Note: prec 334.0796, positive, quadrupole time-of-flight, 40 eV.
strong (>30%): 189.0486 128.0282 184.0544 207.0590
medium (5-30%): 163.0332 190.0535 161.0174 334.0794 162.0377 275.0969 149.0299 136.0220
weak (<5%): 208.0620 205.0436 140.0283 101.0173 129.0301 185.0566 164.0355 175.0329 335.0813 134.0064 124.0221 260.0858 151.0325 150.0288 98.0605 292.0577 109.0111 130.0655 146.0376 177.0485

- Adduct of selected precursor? [M+H]+
- Neutral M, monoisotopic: 333.0718
- Which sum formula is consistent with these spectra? C14H15N5OS2
- Key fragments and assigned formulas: 189.0486 C10H9N2S+; 184.0544 C7H10N3OS+; 128.0282 C4H6N3S+
- Which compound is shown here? N-{[4-(1,3,4-thiadiazol-2-yl)morpholin-2-yl]methyl}-1,3-benzothiazol-2-amine
- Best-matching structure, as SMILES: c1ccc2sc(NCC3CN(c4nncs4)CCO3)nc2c1
